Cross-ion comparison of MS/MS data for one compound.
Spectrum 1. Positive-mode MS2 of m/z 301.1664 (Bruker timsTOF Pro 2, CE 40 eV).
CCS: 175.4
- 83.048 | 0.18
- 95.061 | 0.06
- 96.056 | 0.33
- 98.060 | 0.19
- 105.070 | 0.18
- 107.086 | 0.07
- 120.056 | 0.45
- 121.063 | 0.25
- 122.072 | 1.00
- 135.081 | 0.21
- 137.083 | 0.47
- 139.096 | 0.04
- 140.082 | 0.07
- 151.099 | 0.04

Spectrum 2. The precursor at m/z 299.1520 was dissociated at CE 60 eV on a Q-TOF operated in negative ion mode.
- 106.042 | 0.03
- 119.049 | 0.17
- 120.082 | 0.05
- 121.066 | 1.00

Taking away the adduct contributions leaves 300.1591 from 301.1664 as [M+H]+; 300.1593 from 299.1520 as [M-H]-.
Q: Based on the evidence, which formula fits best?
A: C16H20N4O2
Q: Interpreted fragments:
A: from the [M-H]- precursor, 121.066 C8H9O-, 120.082 C8H10N-, 119.049 C8H7O-
Q: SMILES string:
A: Cc1ccc(OCC(=O)NC2CCc3ncnn3C2)cc1C
